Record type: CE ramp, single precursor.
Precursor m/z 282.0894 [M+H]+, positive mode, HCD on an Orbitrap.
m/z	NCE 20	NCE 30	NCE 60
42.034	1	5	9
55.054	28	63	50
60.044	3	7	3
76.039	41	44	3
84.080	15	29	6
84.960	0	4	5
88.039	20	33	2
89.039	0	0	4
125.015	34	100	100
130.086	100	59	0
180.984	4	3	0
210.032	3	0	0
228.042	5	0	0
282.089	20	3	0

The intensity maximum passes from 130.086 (C6H12NO2+) at low energy to 125.015 (C7H6Cl+) at high energy.
Give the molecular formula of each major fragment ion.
130.086 C6H12NO2+, 125.015 C7H6Cl+, 88.039 C3H6NO2+, 84.080 C5H10N+, 76.039 C2H6NO2+, 55.054 C4H7+
MolecularFormula:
C14H16ClNO3
2D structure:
O=C(O)CN(CC1CC1)C(=O)Cc1ccc(Cl)cc1
